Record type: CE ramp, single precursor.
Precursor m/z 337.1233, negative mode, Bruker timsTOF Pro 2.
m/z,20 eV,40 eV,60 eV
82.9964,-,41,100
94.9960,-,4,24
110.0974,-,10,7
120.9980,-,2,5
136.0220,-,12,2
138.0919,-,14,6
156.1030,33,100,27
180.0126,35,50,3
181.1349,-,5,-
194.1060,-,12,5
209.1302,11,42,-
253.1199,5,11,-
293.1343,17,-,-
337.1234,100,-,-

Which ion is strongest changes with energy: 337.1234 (C16H21N2O4S-) at the low end, 82.9964 (C4H3S-) at the high end.
{"adduct": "[M-H]-", "fragments": "293.1343 C15H21N2O2S-, 253.1199 C12H17N2O4-, 209.1302 C11H17N2O2-, 194.1060 C10H14N2O2-, 180.0126 C8H6NO2S-, 156.1030 C8H14NO2-, 138.0919 C8H12NO-, 136.0220 C7H6NS-", "formula": "C16H22N2O4S", "smiles": "CC(NC(=O)c1cccs1)C(=O)N1CCCCC1CCC(=O)O"}
